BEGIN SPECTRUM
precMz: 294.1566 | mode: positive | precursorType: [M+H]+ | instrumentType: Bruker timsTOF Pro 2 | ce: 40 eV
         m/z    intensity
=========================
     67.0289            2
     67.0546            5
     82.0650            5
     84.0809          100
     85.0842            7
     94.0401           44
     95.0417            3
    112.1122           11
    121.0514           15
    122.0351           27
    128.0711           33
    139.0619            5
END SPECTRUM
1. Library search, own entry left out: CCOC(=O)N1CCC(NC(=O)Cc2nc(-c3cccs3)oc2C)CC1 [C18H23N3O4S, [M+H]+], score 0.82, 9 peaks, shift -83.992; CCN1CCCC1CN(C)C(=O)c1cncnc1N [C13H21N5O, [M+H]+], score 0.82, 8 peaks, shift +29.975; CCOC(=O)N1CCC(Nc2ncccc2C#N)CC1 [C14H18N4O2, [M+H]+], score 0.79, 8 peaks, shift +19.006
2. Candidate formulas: C13H19N5O3 (+1.8 ppm), C13H27NO2S2 (+3.4 ppm), C11H24N3O4P (-3.8 ppm); 13 CHNOPSFCl formulas within 10 ppm
3. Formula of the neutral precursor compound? C13H19N5O3
4. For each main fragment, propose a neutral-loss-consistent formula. 128.0711 C6H10NO2+; 122.0351 C5H4N3O+; 121.0514 C5H5N4+; 94.0401 C4H4N3+; 84.0809 C5H10N+
5. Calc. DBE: 7
6. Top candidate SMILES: CCOC(=O)N1CCC(NC(=O)c2nccnc2N)CC1
